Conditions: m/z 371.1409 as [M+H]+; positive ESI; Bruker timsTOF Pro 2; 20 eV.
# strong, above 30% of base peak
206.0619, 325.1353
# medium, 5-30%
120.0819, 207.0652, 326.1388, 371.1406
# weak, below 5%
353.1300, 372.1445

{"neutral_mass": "370.1329", "precursor_ion": "C20H20FN2O4+", "fragments": "325.1353 C19H18FN2O2+, 206.0619 C11H9FNO2+", "neutral_losses": "CH2O2 (formic acid (or H2O + CO)) to 325.1353", "formula": "C20H19FN2O4", "rdbe": "12", "groups": "carboxylic acid, amide, lactam, benzene ring, aryl fluoride", "smiles": "c1(CC(NC(=O)c2cc(N3CCCC3=O)ccc2F)C(=O)O)ccccc1"}
